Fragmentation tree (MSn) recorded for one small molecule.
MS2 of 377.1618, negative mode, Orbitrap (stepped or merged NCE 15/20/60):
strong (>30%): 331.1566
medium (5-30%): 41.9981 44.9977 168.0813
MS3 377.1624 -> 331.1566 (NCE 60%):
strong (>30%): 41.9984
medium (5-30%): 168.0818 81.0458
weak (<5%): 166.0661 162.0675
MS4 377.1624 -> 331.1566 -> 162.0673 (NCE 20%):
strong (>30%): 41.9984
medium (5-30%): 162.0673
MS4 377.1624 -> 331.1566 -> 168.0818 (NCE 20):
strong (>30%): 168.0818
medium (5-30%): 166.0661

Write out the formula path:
C21H21N4O3- -(CH2O2)-> C20H19N4O- -(C12H11N)-> C8H8N3O-
C21H21N4O3- -(CH2O2)-> C20H19N4O- -(C8H9N3O)-> C12H10N-
{"adduct": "[M+HCOO]-", "formula": "C20H20N4O", "smiles": "O=C(NC1CCc2nc[nH]c2C1)c1cc(C2CC2)nc2ccccc12"}
